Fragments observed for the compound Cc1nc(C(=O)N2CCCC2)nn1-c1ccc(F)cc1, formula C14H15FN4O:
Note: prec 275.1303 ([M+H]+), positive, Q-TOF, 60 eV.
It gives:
83.030 (100) 135.036 (83) 95.030 (53) 108.025 (12) 75.024 (7) 204.057 (7) 74.016 (4)
